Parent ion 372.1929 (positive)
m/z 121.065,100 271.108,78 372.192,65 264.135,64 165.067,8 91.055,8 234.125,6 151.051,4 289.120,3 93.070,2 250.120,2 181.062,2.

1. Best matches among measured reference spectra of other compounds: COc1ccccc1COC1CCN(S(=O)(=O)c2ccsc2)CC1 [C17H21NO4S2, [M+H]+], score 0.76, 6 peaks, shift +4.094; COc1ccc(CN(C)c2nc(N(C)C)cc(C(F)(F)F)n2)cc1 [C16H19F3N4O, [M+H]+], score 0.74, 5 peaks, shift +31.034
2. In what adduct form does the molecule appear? [M+H]+
3. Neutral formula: C20H25N3O4
4. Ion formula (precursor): C20H26N3O4+
5. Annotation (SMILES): COc1ccccc1COC1CCN(C(=O)c2cc3n(n2)CCCO3)CC1
6. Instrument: Bruker timsTOF Pro 2
7. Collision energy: 20 eV
8. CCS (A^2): 192.0
